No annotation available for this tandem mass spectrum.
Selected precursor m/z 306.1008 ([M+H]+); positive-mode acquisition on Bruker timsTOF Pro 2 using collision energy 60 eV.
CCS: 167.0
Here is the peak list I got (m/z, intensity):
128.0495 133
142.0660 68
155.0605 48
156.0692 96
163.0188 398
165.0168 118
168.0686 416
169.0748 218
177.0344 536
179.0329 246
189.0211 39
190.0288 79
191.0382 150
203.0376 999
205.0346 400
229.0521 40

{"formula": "C15H16ClN3O2", "smiles": "COC1CC(C(N)=O)N(c2ccnc3ccc(Cl)cc23)C1"}
